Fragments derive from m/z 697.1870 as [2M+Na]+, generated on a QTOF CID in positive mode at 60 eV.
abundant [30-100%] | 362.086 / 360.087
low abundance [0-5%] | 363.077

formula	C19H16ClN3O
